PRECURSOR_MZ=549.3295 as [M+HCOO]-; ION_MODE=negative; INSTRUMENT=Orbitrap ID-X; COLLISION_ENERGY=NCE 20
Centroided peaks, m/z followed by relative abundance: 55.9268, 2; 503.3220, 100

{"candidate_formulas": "C27H44N4O5 (+0.3 ppm), C21H45N8O4P (+2.3 ppm), C27H47ClF2N2O2 (+3.7 ppm), C26H47F2N2O3P (+4.1 ppm); 43 CHNOPSFCl formulas within 5 ppm", "formula": "C27H44N4O5", "fragments": "503.3220 C27H43N4O5-", "neutral_losses": "CH2O2 (formic acid from the adduct) to 503.3220", "smiles": "CCCCCC(=O)NC(Cc1ccc(O)cc1)C(=O)NC(C(=O)NCCCCCC(N)=O)C(C)CC", "name": "dihexa"}
